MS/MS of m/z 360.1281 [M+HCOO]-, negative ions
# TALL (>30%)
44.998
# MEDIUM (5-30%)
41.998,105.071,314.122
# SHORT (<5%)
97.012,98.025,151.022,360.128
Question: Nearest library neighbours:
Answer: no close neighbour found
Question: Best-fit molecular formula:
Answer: C18H21NO2S
Question: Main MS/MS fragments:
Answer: 314.122 C18H20NO2S-, 105.071 C8H9-, 41.998 CNO-
Question: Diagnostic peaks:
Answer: 41.998 = cyanate
Question: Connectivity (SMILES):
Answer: Cc1cccc(CC(=O)NCC2(O)CCCc3sccc32)c1
Question: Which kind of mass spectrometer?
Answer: Orbitrap ID-X, MSn scans merged into one pseudo-MS2
Question: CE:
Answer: merged NCE 15/20/40/60
